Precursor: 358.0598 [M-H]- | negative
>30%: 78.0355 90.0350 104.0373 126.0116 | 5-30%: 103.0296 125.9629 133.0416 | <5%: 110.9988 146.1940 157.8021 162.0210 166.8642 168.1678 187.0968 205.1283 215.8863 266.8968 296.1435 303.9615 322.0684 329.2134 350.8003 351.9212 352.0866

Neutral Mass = 359.0673
Formula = C17H14ClN3O4
Smiles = O=C(NC1CCN(c2ccccc2Cl)C1=O)c1ccc(C(=O)O)nc1
Instrument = Bruker timsTOF Pro 2
Collision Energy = 60 eV
Ccs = 194.0
